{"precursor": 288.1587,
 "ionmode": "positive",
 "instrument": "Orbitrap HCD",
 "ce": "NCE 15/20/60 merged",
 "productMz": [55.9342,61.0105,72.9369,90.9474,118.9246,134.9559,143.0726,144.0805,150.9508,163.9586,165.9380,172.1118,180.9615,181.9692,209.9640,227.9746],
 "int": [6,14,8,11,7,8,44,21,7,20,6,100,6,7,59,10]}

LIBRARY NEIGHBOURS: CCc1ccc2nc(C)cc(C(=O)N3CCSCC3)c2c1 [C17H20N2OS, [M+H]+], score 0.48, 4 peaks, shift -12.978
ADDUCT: [M+H]+
FORMULA: C17H21NO3
FRAGMENTS: 172.1118 C12H14N+; 144.0805 C10H10N+; 143.0726 C10H9N+
CLASS: Indolyl carboxylic acids and derivatives
SMILES: CCc1cccc2c3c([nH]c12)C(CC)(CC(=O)O)OCC3
NAME: etodolac
